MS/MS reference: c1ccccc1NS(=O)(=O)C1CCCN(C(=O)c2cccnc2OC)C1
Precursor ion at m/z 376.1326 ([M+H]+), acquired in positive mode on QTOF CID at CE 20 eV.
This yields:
BIG PEAKS [over 30%]: m/z 136.0400 376.1330
MID-SIZE PEAKS [5 to 30%]: m/z 219.1135 283.0750
SMALL PEAKS [up to 5%]: m/z 205.0965
CCS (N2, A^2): 183.4
